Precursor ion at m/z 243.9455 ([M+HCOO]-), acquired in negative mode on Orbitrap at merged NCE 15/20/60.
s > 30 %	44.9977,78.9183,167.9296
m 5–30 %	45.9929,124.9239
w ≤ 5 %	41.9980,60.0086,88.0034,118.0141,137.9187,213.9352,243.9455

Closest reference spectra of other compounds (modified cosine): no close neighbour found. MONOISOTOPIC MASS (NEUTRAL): 198.9480. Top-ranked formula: C3H6BrNO4. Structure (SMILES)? O=[N+]([O-])C(Br)(CO)CO. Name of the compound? bronopol.
